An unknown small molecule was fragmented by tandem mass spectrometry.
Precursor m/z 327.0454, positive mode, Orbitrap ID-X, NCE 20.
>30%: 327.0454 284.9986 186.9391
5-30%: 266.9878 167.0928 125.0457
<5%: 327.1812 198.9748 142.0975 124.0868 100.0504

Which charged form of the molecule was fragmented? [M+H]+. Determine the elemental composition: C12H15BrN4O2. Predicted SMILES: Cc1cc(Br)oc1C(=O)NCc1nncn1C(C)C.
